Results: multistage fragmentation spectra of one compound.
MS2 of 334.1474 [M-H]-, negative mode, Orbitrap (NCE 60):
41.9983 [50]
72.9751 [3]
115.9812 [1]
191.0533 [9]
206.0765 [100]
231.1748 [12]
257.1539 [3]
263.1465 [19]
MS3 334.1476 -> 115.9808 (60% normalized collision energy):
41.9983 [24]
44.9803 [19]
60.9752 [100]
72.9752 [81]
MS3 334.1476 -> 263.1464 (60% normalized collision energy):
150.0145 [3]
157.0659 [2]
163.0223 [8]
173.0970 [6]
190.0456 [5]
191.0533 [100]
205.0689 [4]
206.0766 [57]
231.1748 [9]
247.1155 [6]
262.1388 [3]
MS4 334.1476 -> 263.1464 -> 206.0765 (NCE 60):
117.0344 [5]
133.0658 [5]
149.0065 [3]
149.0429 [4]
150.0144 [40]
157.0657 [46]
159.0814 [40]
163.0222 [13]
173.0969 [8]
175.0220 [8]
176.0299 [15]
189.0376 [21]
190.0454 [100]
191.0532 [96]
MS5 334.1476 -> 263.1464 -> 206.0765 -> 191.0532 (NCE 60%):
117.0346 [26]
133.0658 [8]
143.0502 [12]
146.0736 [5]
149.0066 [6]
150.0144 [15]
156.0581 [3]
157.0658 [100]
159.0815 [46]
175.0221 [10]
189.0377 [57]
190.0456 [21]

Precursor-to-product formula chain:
C18H24NO3S- -(C15H22O)-> C3H2NO2S-
C18H24NO3S- -(C2HNO2)-> C16H23OS- -(C4H9)-> C12H14OS- -(CH3)-> C11H11OS-
{"formula": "C18H25NO3S", "smiles": "CC(C)(C)c1cc(CC2SC(=O)NC2=O)cc(C(C)(C)C)c1O"}
